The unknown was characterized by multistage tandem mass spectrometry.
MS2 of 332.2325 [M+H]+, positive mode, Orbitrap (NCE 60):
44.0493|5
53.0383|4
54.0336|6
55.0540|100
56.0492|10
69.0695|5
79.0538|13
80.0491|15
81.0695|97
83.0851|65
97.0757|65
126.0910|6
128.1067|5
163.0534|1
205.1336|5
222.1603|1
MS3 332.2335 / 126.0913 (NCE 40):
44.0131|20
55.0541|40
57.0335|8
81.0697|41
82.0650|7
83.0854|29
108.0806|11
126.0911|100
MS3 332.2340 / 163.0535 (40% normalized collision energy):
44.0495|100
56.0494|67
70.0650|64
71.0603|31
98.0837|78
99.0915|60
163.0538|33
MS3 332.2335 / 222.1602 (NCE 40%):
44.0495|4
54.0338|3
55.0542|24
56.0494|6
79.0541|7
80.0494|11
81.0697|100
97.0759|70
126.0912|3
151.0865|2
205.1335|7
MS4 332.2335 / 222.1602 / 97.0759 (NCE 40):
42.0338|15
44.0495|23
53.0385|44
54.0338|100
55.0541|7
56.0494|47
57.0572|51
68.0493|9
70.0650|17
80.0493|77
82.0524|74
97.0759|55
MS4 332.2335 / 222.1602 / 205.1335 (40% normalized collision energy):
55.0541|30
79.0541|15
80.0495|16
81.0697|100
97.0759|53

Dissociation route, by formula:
C19H30N3O2+, minus C12H18N2O gives C7H12NO+
C19H30N3O2+, minus C7H10O gives C12H20N3O+, minus C7H11NO gives C5H9N2+
C19H30N3O2+, minus C7H10O gives C12H20N3O+, minus H3N gives C12H17N2O+
What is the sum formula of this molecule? C19H29N3O2. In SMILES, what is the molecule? c1(CC2CC2)noc(C2CCC(NC(=O)CC3CCCC3)CC2)n1.
